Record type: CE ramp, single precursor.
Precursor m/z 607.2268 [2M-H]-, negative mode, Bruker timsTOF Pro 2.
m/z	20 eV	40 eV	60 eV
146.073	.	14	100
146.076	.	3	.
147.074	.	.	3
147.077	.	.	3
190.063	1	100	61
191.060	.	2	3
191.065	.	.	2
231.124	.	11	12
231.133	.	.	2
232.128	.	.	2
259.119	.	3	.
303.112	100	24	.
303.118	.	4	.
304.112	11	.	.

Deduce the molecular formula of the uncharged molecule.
C14H16N4O4
Putative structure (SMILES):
Cc1cc(C(=O)N2CCOCC2C(=O)O)c2cnn(C)c2n1
